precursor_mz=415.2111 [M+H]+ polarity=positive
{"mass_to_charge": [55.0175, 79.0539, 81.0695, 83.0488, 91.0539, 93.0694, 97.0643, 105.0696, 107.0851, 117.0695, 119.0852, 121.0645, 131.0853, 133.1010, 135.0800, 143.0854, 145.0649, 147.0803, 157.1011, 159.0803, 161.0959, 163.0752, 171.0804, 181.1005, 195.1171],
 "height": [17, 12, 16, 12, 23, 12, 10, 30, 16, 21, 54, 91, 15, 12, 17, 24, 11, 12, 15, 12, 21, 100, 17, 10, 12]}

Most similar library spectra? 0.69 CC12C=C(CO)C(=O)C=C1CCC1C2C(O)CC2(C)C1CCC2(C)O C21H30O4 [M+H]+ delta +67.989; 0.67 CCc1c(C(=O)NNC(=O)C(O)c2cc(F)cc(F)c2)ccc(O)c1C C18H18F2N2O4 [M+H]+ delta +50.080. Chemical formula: C24H30O6. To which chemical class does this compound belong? Steroid lactones. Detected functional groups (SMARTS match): ester; lactone; ketone; methoxy; epoxide; steroid-type tetracycle. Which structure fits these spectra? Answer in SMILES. COC(=O)C1CC2=CC(=O)CCC2(C)C23OC2CC2(C)C(CCC24CCC(=O)O4)C13. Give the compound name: Eplerenone. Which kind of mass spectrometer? Orbitrap ID-X. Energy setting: NCE 60.
